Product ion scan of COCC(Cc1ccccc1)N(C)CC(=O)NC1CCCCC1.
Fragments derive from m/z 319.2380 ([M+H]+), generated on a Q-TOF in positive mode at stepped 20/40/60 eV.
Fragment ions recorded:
intense (30-100%): 91.0550,117.0707,192.1392,319.2383 | moderate (5-30%): 160.1127,287.2125 | faint (0-5%): 115.0548,171.1497
CCS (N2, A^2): 183.1
